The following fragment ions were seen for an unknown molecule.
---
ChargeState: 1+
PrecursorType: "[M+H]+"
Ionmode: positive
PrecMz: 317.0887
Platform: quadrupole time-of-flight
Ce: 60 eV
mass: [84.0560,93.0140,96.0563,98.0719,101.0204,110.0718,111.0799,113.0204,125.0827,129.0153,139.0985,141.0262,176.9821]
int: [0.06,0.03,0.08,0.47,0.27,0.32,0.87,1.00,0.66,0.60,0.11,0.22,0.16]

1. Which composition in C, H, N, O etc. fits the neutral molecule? C12H14F2N4O2S
2. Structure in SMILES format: c1(S(=O)(=O)N(C)Cc2nnc(C)n2C)c(F)cccc1F
